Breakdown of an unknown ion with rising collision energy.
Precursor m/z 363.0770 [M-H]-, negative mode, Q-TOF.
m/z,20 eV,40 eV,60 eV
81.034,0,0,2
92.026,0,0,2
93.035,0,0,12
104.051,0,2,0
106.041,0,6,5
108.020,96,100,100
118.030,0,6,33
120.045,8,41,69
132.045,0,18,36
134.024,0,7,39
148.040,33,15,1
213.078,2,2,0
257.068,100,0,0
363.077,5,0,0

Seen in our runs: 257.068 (C12H9N4O3-) tops the low-energy scan, 108.020 (C4H2N3O-) tops the high-energy scan.
Based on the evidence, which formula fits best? C15H16N4O5S
Give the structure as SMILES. CS(=O)(=O)CCn1ccc(NC(=O)Cn2c(=O)oc3ccccc32)n1
